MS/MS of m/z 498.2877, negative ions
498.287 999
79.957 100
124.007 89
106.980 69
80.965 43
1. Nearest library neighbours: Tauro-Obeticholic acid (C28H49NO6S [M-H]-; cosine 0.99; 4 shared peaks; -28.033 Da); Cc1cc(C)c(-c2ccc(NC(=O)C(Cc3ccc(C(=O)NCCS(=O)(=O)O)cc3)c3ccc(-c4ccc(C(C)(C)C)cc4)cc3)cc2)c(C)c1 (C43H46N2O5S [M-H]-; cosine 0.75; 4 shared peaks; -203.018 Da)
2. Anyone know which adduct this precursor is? [M-H]-
3. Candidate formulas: C22H41N7O4S (+1.8 ppm), C26H45NO6S (-3.6 ppm), C23H42FN7S2 (+4.5 ppm); 51 CHNOPSFCl formulas within 5 ppm
4. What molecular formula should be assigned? C26H45NO6S
5. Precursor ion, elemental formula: C26H44NO6S-
6. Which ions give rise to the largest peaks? 124.007 C2H6NO3S-; 106.980 C2H3O3S-; 80.965 HO3S-; 79.957 O3S-
7. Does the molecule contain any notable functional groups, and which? amide; alcohol; sulfonic acid; steroid-type tetracycle
8. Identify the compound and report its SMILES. CC(CCC(=O)NCCS(=O)(=O)O)C1CCC2C3C(O)CC4CC(O)CCC4(C)C3CCC12C
9. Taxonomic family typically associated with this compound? Hominidae
10. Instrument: Orbitrap ID-X
11. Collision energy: NCE 60%
